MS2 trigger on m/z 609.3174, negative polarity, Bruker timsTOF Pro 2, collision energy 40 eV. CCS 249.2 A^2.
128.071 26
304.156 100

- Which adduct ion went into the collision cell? [2M-H]-
- Enter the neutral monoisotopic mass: 305.1627
- Molecular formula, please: C17H23NO4
- Identify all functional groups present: carboxylic acid, amide, methoxy, benzene ring, piperidine
- Compound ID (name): 1-[3-(3-methoxyphenyl)butanoyl]piperidine-4-carboxylic acid
- Which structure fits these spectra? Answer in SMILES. COc1cccc(C(C)CC(=O)N2CCC(C(=O)O)CC2)c1
